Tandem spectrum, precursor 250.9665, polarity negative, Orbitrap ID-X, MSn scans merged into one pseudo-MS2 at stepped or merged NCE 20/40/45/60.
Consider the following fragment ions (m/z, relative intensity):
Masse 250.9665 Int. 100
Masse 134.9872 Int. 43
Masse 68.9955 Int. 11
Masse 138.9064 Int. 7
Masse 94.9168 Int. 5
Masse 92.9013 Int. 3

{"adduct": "[M-H]-", "neutral_mass": "251.9745", "candidate_formulas": "C9H2FN2O4P (+0.6 ppm), C12H6Cl2O2 (-2.8 ppm), C5H3Cl2FN6O (+3.3 ppm), C6F4N4OS (+3.5 ppm), C7H3ClF2N2O4 (-4.6 ppm); 14 CHNOPSFCl formulas within 5 ppm", "formula": "C12H6Cl2O2"}
